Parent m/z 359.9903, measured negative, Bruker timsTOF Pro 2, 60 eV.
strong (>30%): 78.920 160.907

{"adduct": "[M-H]-", "neutral_mass": "360.9983", "formula": "C13H16BrNO4S", "fragments": "160.907 C4H2BrS-, 78.920 Br-", "rdbe": "6", "smiles": "OC(=O)CCN(CC1CCCO1)C(=O)c1cc(Br)cs1"}
